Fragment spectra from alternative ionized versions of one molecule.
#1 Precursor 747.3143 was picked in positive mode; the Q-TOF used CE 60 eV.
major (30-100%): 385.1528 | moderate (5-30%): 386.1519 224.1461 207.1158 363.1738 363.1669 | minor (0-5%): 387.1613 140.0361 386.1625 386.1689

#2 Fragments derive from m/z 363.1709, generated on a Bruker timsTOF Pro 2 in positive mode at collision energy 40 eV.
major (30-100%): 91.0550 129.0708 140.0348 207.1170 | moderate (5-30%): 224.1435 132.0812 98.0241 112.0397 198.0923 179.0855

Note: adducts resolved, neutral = 362.1625 from 747.3143 as [2M+Na]+, 362.1636 from 363.1709 as [M+H]+.
formula: C22H22N2O3
fragments: from the [2M+Na]+ precursor, 385.1528 C22H22N2NaO3+; 207.1158 C16H15+; 140.0361 C6H6NO3+
name: 3-[2-(1-benzyl-1,2,3,4-tetrahydroisoquinolin-2-yl)-2-oxoethyl]pyrrolidine-2,5-dione
smiles: O=C1CC(CC(=O)N2CCc3ccccc3C2Cc2ccccc2)C(=O)N1
